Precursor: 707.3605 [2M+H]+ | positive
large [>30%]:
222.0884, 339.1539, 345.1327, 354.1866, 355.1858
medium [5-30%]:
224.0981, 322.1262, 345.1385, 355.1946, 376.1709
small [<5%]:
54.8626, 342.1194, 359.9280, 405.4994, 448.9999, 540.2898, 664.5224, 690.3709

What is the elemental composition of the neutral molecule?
C17H27N3O3S
Suggested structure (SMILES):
Cc1ccccc1CC(C)N(C)C(=O)C1CCN(S(N)(=O)=O)CC1
Exam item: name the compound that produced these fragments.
N-methyl-N-[1-(2-methylphenyl)propan-2-yl]-1-sulfamoylpiperidine-4-carboxamide
Which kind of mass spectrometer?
Bruker timsTOF Pro 2
CE:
40 eV
Collision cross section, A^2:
244.6
